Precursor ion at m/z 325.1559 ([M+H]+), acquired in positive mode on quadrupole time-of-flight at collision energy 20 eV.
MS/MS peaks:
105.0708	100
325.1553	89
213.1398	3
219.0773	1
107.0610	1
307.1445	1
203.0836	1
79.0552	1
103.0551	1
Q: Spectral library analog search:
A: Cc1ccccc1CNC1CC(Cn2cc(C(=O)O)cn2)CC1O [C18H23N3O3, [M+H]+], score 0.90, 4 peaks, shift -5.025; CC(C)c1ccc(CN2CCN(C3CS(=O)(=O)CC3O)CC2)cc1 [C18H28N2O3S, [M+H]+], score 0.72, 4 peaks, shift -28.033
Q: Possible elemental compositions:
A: C12H20N8OS (+1.7 ppm), C19H20N2O3 (+3.8 ppm), C14H26F2N2S2 (-5.9 ppm); 40 CHNOPSFCl formulas within 10 ppm
Q: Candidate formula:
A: C19H20N2O3
Q: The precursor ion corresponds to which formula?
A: C19H21N2O3+
Q: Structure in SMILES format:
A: c1cccc(CN(Cc2cccc(C)c2)C(=O)C2CC2C(=O)O)n1
